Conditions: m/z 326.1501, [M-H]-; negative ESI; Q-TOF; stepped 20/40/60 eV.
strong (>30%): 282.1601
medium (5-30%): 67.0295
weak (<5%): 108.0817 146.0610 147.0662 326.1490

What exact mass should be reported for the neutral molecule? 327.1583. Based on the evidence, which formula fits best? C18H21N3O3. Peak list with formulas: 282.1601 C17H20N3O-; 67.0295 C3H3N2-. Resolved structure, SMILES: CC(C(=O)O)c1cccc(NC(=O)c2ccnn2C2CCCC2)c1.
